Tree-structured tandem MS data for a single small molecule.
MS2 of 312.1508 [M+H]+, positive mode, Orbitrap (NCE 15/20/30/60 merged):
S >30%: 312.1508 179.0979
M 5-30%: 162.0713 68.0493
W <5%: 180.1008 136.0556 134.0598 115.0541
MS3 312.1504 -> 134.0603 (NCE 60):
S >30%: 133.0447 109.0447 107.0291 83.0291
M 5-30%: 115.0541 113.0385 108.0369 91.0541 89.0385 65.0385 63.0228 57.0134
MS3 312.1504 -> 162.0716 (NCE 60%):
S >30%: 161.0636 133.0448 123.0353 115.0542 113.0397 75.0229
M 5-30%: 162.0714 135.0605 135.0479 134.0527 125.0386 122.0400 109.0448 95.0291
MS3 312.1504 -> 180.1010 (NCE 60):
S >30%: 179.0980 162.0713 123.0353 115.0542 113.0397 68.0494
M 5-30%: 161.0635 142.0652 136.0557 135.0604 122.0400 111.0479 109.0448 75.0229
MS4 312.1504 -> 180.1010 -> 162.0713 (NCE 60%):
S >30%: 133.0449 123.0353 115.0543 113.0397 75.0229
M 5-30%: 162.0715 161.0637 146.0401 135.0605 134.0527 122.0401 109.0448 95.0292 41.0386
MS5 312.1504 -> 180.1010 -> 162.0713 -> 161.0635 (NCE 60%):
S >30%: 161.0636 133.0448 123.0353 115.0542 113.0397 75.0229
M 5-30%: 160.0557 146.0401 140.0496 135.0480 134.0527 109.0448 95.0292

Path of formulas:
C18H19FN3O+ -(C10H11FN2)-> C8H8NO+
C18H19FN3O+ -(C8H10N2O)-> C10H9FN+
Formula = C18H18FN3O
Smiles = c1c(C)cccc1NC(=O)N(C1=NCCC1)c1cccc(F)c1
